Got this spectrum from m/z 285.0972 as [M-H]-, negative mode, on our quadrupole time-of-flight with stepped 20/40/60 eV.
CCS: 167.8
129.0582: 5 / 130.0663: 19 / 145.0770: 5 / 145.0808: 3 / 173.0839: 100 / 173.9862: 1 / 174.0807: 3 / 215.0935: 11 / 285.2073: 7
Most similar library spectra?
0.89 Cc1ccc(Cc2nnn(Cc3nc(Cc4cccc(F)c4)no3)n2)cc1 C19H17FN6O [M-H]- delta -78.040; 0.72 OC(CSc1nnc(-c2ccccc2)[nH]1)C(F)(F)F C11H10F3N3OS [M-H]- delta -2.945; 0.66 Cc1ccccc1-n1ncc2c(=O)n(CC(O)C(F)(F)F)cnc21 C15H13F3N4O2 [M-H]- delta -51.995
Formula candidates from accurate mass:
C12H13F3N4O (+1.2 ppm), C12H16F2N4S (-6.6 ppm), C14H14N4O3 (-7.4 ppm), C14H16F2O4 (+9.8 ppm); 33 CHNOPSFCl formulas within 10 ppm
Neutral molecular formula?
C12H13F3N4O
RDB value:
7
Structure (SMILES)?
Cc1ccc(Cc2nnn(CC(O)C(F)(F)F)n2)cc1
